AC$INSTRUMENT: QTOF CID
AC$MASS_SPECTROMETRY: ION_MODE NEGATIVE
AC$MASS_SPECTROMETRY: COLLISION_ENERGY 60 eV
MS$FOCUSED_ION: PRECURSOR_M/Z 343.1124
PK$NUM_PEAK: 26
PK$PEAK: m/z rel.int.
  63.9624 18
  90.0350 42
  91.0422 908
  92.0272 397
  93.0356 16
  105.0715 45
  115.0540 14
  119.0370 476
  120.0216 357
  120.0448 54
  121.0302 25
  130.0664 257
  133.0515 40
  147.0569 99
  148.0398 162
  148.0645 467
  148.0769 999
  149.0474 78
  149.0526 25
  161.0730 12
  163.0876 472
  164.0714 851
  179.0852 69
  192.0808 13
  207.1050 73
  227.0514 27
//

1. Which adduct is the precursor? [M-H]-
2. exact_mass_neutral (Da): 344.1195
3. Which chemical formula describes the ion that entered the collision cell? C18H19N2O3S-
4. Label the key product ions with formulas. 148.0769 C9H10NO-; 130.0664 C9H8N-; 105.0715 C8H9-
5. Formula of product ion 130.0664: C9H8N-
6. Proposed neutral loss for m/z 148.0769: C9H9NO2S
7. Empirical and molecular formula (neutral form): C18H20N2O3S
8. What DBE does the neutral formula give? 10
9. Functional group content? amide, sulfonamide, benzene ring
10. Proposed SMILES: CN(C)C(=O)c1ccc(S(=O)(=O)NCC2Cc3ccccc32)cc1
